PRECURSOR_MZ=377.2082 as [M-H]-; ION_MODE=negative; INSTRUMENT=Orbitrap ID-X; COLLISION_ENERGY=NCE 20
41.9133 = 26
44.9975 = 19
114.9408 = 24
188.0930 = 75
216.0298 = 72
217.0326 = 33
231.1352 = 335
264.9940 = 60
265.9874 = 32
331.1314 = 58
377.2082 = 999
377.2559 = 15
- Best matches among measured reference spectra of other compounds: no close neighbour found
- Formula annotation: C21H26N6O
- Give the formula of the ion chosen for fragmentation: C21H25N6O-
- Product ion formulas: 231.1352 C11H15N6-; 188.0930 C9H10N5-
- Which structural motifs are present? amide, benzene ring, imidazole, pyrimidine
- What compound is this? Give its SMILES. Cc1nc(NCCNC(=O)CCCc2ccccc2)cc(-n2ccnc2C)n1
